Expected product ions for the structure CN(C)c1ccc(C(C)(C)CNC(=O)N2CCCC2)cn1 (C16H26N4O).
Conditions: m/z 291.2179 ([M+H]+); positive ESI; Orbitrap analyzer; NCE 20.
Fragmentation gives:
72.0808/28;
98.0601/82;
123.0918/51;
169.1339/82;
177.1389/330;
220.1449/297;
291.2186/999
